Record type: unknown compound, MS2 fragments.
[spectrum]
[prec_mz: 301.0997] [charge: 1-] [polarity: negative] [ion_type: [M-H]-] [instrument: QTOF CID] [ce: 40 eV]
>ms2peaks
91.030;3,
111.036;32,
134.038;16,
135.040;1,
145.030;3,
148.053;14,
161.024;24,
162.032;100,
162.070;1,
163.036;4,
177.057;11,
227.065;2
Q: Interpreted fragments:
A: 177.057 C10H9O3-, 148.053 C9H8O2-, 111.036 C5H4FN2-
Q: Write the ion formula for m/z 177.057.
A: C10H9O3-
Q: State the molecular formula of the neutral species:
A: C16H15FN2O3
Q: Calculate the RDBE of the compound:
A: 10
Q: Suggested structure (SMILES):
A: COc1ccc2c(c1)CC(C(=O)Nc1ccc(F)cn1)CO2
